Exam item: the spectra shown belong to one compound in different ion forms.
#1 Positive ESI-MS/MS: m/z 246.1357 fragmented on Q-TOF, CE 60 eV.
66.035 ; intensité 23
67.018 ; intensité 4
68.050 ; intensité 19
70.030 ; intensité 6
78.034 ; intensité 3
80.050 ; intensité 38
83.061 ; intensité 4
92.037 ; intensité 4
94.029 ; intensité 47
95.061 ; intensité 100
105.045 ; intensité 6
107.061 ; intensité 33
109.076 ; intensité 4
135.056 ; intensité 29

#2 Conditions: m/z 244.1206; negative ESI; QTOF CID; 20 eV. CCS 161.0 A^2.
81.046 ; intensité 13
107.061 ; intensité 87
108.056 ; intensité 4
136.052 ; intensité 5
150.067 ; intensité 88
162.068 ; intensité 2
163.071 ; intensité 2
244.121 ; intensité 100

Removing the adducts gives 245.1284 from 246.1357 as [M+H]+, 245.1279 from 244.1206 as [M-H]-.
FORMULA: C12H15N5O
FRAGMENTS: from the [M-H]- precursor, 150.067 C7H8N3O-, 136.052 C6H6N3O-, 108.056 C5H6N3-, 107.061 C6H7N2-, 81.046 C4H5N2-
NAME: 2,4-dimethyl-N-[(3-methyl-1H-pyrazol-4-yl)methyl]pyrimidine-5-carboxamide
SMILES: Cc1ncc(C(=O)NCc2c[nH]nc2C)c(C)n1
